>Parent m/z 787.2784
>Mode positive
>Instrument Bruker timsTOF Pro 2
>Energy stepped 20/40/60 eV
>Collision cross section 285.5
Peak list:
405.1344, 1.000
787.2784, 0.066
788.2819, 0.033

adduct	[2M+Na]+
formula	C20H19FN4O3
